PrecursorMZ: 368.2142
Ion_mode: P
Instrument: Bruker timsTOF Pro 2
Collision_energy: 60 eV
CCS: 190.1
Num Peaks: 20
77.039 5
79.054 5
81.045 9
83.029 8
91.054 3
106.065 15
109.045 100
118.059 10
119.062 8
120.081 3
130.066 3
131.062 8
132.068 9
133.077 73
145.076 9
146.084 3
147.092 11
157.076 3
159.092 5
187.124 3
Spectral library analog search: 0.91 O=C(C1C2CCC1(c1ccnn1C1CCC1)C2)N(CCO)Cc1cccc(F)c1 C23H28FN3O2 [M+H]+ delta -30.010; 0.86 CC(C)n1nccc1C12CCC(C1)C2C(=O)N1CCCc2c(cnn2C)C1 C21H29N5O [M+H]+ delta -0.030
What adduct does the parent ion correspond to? [M+H]+
Identify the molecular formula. C22H26FN3O
List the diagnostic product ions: 109.045 = fluorobenzyl; 91.054 = benzyl/tropylium
Annotation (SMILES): c1cc(F)ccc1CN(C)C(=O)C1C2CCC1(c1ccnn1C1CCC1)C2
